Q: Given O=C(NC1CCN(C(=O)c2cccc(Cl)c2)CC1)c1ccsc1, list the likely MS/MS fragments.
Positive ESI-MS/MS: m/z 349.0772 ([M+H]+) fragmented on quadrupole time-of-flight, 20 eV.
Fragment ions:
m/z 110.990 [1000]; 349.078 [560]; 222.069 [204]; 138.995 [167]; 221.084 [109]; 84.081 [75]; 223.077 [68]; 193.081 [22]
Collision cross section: 182.6
